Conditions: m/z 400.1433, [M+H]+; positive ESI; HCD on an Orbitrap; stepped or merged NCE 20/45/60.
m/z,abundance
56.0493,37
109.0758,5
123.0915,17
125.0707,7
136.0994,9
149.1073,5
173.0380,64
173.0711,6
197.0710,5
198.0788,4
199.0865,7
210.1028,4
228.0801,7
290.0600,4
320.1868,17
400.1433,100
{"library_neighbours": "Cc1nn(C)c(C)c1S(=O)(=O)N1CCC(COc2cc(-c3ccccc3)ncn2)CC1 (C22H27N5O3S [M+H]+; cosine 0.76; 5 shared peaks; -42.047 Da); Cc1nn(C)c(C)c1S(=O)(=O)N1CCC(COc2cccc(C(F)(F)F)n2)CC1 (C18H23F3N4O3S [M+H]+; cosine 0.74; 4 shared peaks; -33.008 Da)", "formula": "C19H21N5O3S", "groups": "sulfonamide; benzene ring; pyrazole", "smiles": "Cc1nn(C)c(C)c1S(=O)(=O)N1CC(n2nc(-c3ccccc3)ccc2=O)C1"}
